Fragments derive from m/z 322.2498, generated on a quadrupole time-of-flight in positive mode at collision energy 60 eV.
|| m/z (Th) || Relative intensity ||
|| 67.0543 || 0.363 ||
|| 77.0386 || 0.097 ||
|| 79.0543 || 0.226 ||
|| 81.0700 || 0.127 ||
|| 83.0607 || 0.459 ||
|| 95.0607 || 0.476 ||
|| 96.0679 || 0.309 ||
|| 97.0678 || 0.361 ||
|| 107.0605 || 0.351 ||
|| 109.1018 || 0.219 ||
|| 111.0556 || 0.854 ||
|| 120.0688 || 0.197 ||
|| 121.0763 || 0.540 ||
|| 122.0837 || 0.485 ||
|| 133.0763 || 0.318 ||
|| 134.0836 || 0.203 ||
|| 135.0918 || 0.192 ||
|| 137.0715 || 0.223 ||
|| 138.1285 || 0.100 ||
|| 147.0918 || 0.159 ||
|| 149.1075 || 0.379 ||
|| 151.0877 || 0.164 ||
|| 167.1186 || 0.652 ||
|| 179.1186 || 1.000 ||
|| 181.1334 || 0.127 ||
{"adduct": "[M+H]+", "formula": "C18H31N3O2", "smiles": "Cn1ccnc1C1OCCCC1CNCC1(O)CCCCCC1"}
